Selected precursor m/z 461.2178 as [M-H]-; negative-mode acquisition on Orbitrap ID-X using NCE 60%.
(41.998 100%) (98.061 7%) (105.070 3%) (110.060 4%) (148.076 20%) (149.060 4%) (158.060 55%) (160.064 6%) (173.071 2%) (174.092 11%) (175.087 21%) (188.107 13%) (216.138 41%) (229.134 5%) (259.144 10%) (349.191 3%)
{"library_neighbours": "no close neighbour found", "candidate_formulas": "C17H29F3N10S (+0.3 ppm), C22H34N6OS2 (+3.3 ppm), C26H30N4O4 (-3.5 ppm); 84 CHNOPSFCl formulas within 5 ppm", "formula": "C26H30N4O4", "fragments": "216.138 C14H18NO-, 175.087 C10H11N2O-, 158.060 C10H8NO-, 148.076 C9H10NO-, 41.998 CNO-", "diagnostic_ions": "41.998 = cyanate", "groups": "amide, imide, urea, benzene ring, piperidine", "smiles": "Cc1cc(C)cc(C(=O)N2CCCC(C(=O)NCc3cccc(C4(C)NC(=O)NC4=O)c3)C2)c1"}
